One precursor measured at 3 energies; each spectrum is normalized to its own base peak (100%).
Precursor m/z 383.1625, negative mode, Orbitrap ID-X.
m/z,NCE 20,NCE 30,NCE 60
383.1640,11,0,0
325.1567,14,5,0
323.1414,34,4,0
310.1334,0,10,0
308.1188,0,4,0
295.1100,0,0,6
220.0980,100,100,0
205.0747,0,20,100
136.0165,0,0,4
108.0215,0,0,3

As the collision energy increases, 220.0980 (C12H14NO3-) gives way to 205.0747 (C11H11NO3-) as the dominant ion.
{"adduct": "[M-H]-", "formula": "C21H24N2O5", "smiles": "COc1ccc(NC(=O)COc2ccc(C(=O)N3CCCC3)cc2OC)cc1"}
